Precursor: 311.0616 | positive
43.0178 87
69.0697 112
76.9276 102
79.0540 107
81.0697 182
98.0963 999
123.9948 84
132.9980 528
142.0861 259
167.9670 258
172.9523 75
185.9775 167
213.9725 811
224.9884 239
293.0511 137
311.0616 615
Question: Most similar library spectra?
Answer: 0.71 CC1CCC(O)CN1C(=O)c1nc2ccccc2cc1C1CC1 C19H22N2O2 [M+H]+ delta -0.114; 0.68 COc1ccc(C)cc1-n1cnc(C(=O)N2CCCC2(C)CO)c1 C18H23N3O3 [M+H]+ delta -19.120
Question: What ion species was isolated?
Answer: [M+H]+
Question: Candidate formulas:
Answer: C14H15ClN2O2S (+0.2 ppm), C12H9ClF2N6 (-0.7 ppm), C11H16ClFN2O3S (-3.5 ppm), C9H15ClF4N2OS (+4.4 ppm), C8H15F4N2O2PS (+4.9 ppm); 41 CHNOPSFCl formulas within 5 ppm
Question: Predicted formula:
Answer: C14H15ClN2O2S
Question: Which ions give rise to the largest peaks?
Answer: 142.0861 C7H12NO2+, 132.9980 C7H3NS+, 98.0963 C6H12N+
Question: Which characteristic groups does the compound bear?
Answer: amide; alcohol; benzene ring; piperidine; thiazole; aryl chloride
Question: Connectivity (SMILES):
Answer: O=C(c1nc2cc(Cl)ccc2s1)N1CCC(CO)CC1
Question: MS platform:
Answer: Orbitrap ID-X, MSn scans merged into one pseudo-MS2
Question: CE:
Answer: merged NCE 20/30/40/60
